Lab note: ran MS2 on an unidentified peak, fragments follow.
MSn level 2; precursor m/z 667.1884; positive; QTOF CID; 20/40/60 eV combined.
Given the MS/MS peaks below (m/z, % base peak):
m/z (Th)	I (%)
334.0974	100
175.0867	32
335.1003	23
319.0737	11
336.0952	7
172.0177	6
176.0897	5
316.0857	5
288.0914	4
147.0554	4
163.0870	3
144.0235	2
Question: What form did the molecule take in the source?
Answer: [2M+H]+
Question: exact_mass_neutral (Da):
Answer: 333.0896
Question: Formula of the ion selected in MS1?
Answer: C28H31N10O6S2+
Question: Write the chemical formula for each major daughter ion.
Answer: 288.0914 C13H14N5OS+, 175.0867 C10H11N2O+, 147.0554 C8H7N2O+
Question: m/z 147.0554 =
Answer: C8H7N2O+
Question: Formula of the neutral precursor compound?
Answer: C14H15N5O3S
Question: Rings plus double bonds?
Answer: 10
Question: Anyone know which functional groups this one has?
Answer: benzene ring
Question: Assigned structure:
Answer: CCOc1ccc(-c2noc(Cn3cnnc3S(C)=O)n2)cc1
